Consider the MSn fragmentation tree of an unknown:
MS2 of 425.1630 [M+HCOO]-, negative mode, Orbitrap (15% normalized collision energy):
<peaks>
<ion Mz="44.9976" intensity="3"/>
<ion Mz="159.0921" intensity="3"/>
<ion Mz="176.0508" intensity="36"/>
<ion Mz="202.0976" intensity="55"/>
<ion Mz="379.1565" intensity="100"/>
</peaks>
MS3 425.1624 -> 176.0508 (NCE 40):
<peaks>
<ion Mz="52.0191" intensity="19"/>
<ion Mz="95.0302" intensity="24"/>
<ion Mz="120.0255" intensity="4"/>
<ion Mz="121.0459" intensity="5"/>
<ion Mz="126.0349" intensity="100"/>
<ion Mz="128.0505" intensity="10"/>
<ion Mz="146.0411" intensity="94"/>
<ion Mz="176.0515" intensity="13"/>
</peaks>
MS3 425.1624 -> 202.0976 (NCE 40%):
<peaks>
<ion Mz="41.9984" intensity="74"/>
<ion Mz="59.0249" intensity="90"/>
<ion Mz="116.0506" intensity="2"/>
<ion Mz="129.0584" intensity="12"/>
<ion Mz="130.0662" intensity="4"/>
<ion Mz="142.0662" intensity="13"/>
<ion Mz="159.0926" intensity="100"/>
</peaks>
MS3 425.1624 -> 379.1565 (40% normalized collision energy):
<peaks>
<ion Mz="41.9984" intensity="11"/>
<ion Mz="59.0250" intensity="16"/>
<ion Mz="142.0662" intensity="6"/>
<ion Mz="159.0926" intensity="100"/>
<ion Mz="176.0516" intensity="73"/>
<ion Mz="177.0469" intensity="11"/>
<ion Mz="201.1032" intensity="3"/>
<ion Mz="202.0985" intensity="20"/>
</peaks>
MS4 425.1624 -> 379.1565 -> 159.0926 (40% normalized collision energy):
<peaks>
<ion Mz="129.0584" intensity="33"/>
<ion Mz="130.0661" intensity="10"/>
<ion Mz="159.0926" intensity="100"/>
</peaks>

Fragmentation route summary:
C22H22FN4O4- -(C11H10FNO3)-> C11H12N3O-
C22H22FN4O4- -(CH2O2)-> C21H20FN4O2- -(C11H9FN2O2)-> C10H11N2-
1. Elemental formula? C21H21FN4O2
2. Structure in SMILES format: O=C(NCCc1c[nH]c2ccccc12)NC1CC(=O)N(c2ccc(F)cc2)C1
